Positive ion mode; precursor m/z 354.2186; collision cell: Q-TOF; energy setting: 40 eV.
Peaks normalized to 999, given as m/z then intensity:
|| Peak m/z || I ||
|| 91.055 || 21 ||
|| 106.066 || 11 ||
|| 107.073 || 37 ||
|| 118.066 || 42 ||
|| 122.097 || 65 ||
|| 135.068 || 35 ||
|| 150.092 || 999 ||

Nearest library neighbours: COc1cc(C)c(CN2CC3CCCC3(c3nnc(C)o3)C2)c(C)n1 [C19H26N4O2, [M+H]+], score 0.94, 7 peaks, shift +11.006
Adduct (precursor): [M+H]+
What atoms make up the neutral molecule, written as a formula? C21H27N3O2
Fragment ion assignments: 150.092 C9H12NO+, 135.068 C8H9NO+, 122.097 C8H12N+, 118.066 C8H8N+, 107.073 C7H9N+
Loss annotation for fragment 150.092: C12H16N2O
Which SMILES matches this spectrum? COc1cc(C)c(CN2CCN(C(=O)Cc3ccccc3)CC2)c(C)n1
Compound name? 1-{4-[(6-methoxy-2,4-dimethylpyridin-3-yl)methyl]piperazin-1-yl}-2-phenylethan-1-one
